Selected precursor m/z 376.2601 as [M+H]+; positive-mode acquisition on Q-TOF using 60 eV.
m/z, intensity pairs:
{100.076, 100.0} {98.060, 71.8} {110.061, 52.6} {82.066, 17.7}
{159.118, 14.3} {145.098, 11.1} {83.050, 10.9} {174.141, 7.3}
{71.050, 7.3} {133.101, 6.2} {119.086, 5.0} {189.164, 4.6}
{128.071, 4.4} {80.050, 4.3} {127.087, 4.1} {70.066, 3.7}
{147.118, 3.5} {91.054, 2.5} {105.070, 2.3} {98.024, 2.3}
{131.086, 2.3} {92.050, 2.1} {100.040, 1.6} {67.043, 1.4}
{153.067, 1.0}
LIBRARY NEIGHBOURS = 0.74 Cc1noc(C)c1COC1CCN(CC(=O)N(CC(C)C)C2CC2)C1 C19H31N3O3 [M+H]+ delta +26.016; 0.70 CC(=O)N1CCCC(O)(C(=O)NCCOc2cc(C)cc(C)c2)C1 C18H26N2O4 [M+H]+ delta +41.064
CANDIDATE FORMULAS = C21H33N3O3 (+1.7 ppm), C20H38ClNO3 (-3.2 ppm), C21H36ClF2N (+6.4 ppm); 21 CHNOPSFCl formulas within 10 ppm
FORMULA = C21H33N3O3
FRAGMENTS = 159.118 C12H15+, 110.061 C6H8NO+, 100.076 C5H10NO+, 98.060 C5H8NO+, 82.066 C5H8N+
GROUPS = amide, alcohol, urea, benzene ring, piperidine
SMILES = Cc1cc(C(C)(C)C)cc(C)c1CCNC(=O)N1CCC(O)(C(N)=O)CC1
